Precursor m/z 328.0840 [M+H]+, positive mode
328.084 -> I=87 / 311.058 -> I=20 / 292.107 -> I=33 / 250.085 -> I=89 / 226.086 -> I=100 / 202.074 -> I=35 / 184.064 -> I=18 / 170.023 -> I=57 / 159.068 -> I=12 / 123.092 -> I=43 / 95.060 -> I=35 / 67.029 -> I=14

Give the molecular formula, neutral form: C12H15Cl2N7. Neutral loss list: H3N (ammonia) to 311.058, ClH (hydrogen chloride) to 292.107. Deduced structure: CCN(CC)c1cc(Cl)nc(Nc2cc(Cl)nc(N)n2)n1. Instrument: Orbitrap ID-X. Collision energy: NCE 45.
